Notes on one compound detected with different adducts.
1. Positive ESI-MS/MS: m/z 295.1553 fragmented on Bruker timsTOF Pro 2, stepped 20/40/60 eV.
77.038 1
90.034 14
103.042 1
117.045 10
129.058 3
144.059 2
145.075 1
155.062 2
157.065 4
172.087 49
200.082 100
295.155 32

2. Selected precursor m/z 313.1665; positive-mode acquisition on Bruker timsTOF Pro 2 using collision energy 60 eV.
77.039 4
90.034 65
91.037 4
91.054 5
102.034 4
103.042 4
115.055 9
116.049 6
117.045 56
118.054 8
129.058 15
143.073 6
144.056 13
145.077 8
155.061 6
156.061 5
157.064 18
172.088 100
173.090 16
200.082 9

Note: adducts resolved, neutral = 312.1586 from 295.1553 as [M+H-H2O]+; 312.1592 from 313.1665 as [M+H]+.
FORMULA	C17H20N4O2
FRAGMENTS	from the [M+H-H2O]+ precursor, 200.082 C11H10N3O+; 172.087 C10H10N3+; 157.065 C11H9O+; 90.034 C6H4N+
NAME	5-[4-(5-ethyl-1H-1,2,4-triazol-3-yl)benzoyl]-5-azaspiro[2.4]heptan-7-ol
SMILES	CCc1nc(-c2ccc(C(=O)N3CC(O)C4(CC4)C3)cc2)n[nH]1
